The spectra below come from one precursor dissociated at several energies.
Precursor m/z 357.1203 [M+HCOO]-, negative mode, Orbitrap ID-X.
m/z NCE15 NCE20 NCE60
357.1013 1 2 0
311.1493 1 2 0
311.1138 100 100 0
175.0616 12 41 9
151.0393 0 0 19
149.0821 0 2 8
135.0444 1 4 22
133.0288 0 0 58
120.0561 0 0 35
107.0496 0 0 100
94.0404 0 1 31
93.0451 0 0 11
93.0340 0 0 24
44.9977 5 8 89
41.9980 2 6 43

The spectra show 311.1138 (C16H15N4O3-) as the strongest signal at low energy, with 107.0496 (C7H7O-) taking its place at high energy.
1. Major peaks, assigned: 311.1138 C16H15N4O3-, 151.0393 C8H7O3-, 135.0444 C8H7O2-, 133.0288 C8H5O2-, 120.0561 C6H6N3-, 107.0496 C7H7O-, 94.0404 C4H4N3-, 93.0451 C5H5N2-
2. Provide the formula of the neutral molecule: C16H16N4O3
3. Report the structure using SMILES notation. O=C(Cc1ccc2c(c1)OCO2)N1CC(Nc2ccncn2)C1
